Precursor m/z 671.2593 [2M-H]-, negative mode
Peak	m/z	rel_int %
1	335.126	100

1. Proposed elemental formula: C17H16N6O2
2. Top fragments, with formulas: 335.126 C17H15N6O2-
3. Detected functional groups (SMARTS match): benzene ring, piperidine, furan, pyrimidine
4. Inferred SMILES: O=c1nc(C2CCCN(c3ncnc4c3oc3ccccc34)C2)[nH][nH]1
5. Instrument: Bruker timsTOF Pro 2
6. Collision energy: 60 eV
7. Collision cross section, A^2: 246.3
